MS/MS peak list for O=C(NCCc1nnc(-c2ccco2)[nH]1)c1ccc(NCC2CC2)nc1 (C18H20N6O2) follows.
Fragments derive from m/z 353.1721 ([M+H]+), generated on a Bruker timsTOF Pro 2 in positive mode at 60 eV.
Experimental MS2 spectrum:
strong (>30%): 121.0403 106.0531
medium (5-30%): 175.0873 133.0406 93.0456 147.0560 78.0346 146.0603 105.0453
weak (<5%): 118.0530 132.0689 118.0657
